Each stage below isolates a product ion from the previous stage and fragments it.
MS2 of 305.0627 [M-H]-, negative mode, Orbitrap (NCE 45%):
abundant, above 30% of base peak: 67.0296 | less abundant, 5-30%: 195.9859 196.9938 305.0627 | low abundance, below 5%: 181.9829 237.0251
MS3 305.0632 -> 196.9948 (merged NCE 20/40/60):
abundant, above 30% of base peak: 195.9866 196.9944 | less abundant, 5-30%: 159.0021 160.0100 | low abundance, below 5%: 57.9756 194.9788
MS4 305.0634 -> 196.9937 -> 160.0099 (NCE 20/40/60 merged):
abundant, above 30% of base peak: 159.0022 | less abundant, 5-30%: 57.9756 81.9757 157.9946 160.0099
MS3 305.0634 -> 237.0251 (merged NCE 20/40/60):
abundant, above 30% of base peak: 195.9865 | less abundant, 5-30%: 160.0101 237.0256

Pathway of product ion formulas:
C14H14ClN4S- -(C6H8N2)-> C8H6ClN2S- -(ClH2)-> C8H4N2S-
C14H14ClN4S- -(C3H4N2)-> C11H10ClN2S-
{"formula": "C14H15ClN4S", "smiles": "Cc1cc(Cl)cc2sc(NCCCn3ccnc3)nc12"}
